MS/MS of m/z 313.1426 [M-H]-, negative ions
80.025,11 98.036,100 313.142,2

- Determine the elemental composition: C15H18N6O2
- Which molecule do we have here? N-cyclopropyl-3-phenyl-2-[2-(1H-1,2,3,4-tetrazol-1-yl)acetamido]propanamide
- Propose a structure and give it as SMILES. O=C(Cn1cnnn1)NC(Cc1ccccc1)C(=O)NC1CC1
- Instrument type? Bruker timsTOF Pro 2
- Collision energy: stepped 20/40/60 eV
- Collision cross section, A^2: 174.2
